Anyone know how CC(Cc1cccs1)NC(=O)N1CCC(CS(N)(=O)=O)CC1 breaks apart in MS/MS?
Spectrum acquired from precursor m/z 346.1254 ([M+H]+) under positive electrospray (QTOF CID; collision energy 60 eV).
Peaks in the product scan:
TALL, above 30% of base peak: 98.097 [C6H12N+], 97.011 [C5H5S+], 82.066 [C5H8N+], 81.070 [C6H9+], 79.055 [C6H7+] | MEDIUM, 5-30%: 125.043 [C7H9S+], 106.066 [C7H8N+], 96.081 [C6H10N+], 95.049 [C6H7O+], 91.055, 77.039 [C6H5+] | SHORT, below 5%: 124.076 [C7H10NO+]
